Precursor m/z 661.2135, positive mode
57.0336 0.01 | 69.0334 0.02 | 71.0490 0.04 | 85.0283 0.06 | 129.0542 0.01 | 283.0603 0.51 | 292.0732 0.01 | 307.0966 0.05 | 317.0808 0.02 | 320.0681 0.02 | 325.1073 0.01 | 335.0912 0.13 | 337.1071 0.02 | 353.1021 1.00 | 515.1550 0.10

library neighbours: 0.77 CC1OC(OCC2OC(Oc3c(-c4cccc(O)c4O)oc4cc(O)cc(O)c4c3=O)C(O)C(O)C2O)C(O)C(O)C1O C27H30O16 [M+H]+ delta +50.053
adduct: [M+H]+
formula: C32H36O15
fragments: 515.1550 C26H27O11+, 353.1021 C20H17O6+, 335.0912 C20H15O5+, 307.0966 C19H15O4+, 283.0603 C16H11O5+, 85.0283 C4H5O2+, 71.0490 C4H7O+
neutral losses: C6H10O4 (an anhydro-deoxyhexose) to 515.1550
class: Phenylpropanoids and polyketides > Isoflavonoids > Isoflavans
smiles: CC1OC(OCC2OC(OCC3(C)C=Cc4c(cc5occ(-c6ccc(O)cc6)c(=O)c5c4O)O3)C(O)C(O)C2O)C(O)C(O)C1O
instrument: Orbitrap ID-X
collision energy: stepped or merged NCE 15/20/60
